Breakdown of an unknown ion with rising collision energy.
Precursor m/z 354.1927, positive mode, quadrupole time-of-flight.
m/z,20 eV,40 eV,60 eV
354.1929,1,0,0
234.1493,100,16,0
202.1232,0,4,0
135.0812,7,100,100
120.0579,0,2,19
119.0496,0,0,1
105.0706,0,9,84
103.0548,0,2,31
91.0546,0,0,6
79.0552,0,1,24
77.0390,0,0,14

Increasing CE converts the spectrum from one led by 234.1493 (C14H20NO2+) to one led by 135.0812 (C9H11O+).
ADDUCT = [M+H]+
FRAGMENTS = 234.1493 C14H20NO2+; 135.0812 C9H11O+; 105.0706 C8H9+; 103.0548 C8H7+; 79.0552 C6H7+; 77.0390 C6H5+
FORMULA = C19H23N5O2
SMILES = c1cc(CCN2CC(OC)CC2c2nnc3cnccn23)ccc1OC
